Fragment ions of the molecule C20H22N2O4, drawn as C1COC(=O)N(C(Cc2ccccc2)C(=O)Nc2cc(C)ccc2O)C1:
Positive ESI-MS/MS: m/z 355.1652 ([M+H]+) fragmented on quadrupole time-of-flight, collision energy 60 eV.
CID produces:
105.070 100% (C8H9+); 130.065 68% (C9H8N+); 91.055 56% (C7H7+); 132.081 43% (C9H10N+); 117.058 41% (C8H7N+); 103.054 33% (C8H7+); 115.054 25% (C9H7+); 118.065 22% (C8H8N+); 77.039 21% (C6H5+); 79.054 19% (C6H7+); 94.065 18% (C6H8N+); 119.073 17% (C8H9N+); 122.060 14% (C7H8NO+); 134.061 14% (C8H8NO+); 120.081 14% (C8H10N+); 128.049 12% (C9H6N+)
Collision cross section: 182.2
